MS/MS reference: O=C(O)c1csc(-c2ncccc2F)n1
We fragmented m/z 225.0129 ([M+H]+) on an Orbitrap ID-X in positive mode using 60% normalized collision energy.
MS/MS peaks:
(56.979;100)
(114.035;24)
(139.996;28)
(151.996;11)
(153.046;7)
(170.007;10)
(179.007;34)
